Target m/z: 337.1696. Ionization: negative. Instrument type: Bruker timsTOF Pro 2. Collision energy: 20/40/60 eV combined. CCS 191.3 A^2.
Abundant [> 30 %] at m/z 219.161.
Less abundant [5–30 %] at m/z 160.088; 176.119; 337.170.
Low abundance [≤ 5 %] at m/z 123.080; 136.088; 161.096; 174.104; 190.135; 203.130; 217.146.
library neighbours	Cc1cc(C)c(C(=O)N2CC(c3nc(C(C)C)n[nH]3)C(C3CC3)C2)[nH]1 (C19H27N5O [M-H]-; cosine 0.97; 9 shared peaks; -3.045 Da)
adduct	[M-H]-
candidate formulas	C15H28ClFN2O3 (-1.1 ppm), C16H26N4O2S (-2.3 ppm), C14H20F2N8 (-3.0 ppm); 39 CHNOPSFCl formulas within 10 ppm
formula	C16H26N4O2S
smiles	C=CCCS(=O)(=O)N1CC(c2nc(C(C)C)n[nH]2)C(C2CC2)C1
